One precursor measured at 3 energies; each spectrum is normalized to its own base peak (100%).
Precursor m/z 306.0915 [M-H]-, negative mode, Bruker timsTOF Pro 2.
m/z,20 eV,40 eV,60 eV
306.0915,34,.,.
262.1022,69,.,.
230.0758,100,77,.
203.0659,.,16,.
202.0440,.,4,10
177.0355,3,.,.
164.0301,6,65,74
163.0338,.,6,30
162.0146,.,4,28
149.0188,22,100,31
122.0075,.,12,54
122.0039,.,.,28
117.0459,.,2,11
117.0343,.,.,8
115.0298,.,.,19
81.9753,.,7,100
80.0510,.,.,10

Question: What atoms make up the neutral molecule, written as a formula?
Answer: C14H17N3O3S
Question: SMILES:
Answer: COCC1(C(=O)O)CCN(c2ncnc3c(C)csc23)C1
Question: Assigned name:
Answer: 3-(methoxymethyl)-1-{7-methylthieno[3,2-d]pyrimidin-4-yl}pyrrolidine-3-carboxylic acid
